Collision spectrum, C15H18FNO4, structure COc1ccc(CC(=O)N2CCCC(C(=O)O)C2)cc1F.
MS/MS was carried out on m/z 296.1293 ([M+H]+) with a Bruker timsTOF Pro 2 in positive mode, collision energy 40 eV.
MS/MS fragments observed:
over 30%: 139.0559 [C8H8FO+]
5 to 30%: 84.0817 [C5H10N+] / 112.0764 [C6H10NO+] / 130.0872 [C6H12NO2+]
up to 5%: 105.0344 / 77.0397
CCS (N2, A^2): 166.0
